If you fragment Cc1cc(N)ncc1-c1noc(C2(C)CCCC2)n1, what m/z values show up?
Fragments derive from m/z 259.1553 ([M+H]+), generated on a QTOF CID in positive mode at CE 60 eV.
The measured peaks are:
s, above 30% of base peak: 134.072 [C7H8N3+], 117.045 [C7H5N2+], 105.045 [C6H5N2+], 90.034 [C6H4N+], 94.053 [C5H6N2+], 78.035 [C5H4N+], 120.056, 132.056 [C7H6N3+] | m, 5-30%: 150.067, 133.064, 131.048, 148.075
